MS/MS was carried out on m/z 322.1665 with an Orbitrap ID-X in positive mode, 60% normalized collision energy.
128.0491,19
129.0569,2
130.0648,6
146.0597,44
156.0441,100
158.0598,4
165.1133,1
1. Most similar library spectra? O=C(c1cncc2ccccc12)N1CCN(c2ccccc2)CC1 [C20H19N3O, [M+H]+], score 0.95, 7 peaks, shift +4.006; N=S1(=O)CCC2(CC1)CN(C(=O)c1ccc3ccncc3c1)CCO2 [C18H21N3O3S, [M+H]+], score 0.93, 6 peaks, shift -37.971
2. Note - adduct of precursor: [M+H]+
3. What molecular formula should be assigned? C18H19N5O
4. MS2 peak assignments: 156.0441 C10H6NO+; 130.0648 C9H8N+; 128.0491 C9H6N+
5. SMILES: c1cc(C(=O)N2CCC(c3n[nH]c(C)n3)CC2)cc2cccnc12
6. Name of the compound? 6-[4-(5-METHYL-4H-1,2,4-TRIAZOL-3-YL)PIPERIDINE-1-CARBONYL]QUINOLINE
